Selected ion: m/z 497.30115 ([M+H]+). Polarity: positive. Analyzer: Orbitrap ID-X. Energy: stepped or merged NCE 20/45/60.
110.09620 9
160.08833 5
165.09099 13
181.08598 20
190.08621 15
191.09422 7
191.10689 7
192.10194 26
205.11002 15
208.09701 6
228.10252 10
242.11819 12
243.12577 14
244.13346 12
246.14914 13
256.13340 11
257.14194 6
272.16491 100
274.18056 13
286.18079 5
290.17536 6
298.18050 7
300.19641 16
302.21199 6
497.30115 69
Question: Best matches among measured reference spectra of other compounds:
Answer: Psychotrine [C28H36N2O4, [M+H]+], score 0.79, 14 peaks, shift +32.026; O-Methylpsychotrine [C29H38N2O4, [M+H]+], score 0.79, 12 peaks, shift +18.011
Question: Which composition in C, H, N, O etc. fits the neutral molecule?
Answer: C29H40N2O5
Question: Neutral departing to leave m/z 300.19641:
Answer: C10H15NO3
Question: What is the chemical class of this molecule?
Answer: Alkaloids and derivatives > Emetine alkaloids
Question: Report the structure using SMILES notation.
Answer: CCC1C[N+]2([O-])CCc3cc(OC)c(OC)cc3C2CC1CC1NCCc2cc(OC)c(OC)cc21
Question: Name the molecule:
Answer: challenge-213
